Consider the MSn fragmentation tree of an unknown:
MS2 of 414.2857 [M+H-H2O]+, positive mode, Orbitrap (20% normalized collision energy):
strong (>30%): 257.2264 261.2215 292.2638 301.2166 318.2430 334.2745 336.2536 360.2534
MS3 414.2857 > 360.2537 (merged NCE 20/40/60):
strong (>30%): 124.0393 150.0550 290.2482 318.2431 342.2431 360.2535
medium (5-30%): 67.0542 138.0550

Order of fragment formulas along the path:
C22H40NO6+ -(H6O3)-> C22H34NO3+
{"formula": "C22H41NO7", "smiles": "CCCCCCC(O)CCCCCCC=CC(O)C(O)C(O)C(NC(C)=O)C(=O)O", "name": "Sphingofungin D", "main_genus": "Aspergillus"}
